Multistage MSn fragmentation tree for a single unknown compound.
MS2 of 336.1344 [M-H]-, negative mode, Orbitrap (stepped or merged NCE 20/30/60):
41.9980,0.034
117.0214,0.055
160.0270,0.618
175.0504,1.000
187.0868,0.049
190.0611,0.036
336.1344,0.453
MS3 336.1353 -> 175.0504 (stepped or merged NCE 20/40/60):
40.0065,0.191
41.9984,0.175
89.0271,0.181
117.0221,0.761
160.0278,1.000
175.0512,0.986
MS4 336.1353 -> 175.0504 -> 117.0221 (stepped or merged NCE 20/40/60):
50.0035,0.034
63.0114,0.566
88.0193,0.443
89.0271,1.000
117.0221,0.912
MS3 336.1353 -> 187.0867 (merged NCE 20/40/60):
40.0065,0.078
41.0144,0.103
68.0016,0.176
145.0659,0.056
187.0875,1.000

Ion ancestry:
C19H18N3O3- -(C8H7NO2)-> C11H11N2O-
{"formula": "C19H19N3O3", "smiles": "COc1ccc(C(=O)Nc2nnc(Cc3ccc(C)cc3C)o2)cc1"}
